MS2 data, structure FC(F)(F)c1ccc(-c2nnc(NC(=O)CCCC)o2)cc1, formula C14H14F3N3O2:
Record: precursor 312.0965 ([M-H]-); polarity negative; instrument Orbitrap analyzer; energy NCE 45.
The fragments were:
strong (>30%): 213.028 [C9H4F3N2O-] 125.072
medium (5-30%): 157.027
weak (<5%): 137.021
